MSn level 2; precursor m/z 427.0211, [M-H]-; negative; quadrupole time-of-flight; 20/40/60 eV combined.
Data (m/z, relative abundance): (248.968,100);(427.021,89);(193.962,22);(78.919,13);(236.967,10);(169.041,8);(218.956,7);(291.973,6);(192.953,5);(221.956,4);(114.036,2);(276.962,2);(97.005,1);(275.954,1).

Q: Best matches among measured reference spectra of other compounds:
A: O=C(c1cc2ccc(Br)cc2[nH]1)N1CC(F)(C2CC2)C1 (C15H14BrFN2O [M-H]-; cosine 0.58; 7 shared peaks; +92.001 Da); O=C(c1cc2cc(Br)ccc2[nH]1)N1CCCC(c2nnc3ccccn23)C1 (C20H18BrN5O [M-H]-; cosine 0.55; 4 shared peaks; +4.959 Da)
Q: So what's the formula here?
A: C19H14BrFN4O2
Q: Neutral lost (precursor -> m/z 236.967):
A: C10H7FN2O
Q: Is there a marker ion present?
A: 78.919 = bromide
Q: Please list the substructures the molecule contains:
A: amide; benzene ring; indole; aryl fluoride; aryl bromide
Q: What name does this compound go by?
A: 5-bromo-N-({3-[(2-fluorophenyl)methyl]-1,2,4-oxadiazol-5-yl}methyl)-1H-indole-2-carboxamide
Q: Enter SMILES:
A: O=C(NCc1nc(Cc2ccccc2F)no1)c1cc2cc(Br)ccc2[nH]1
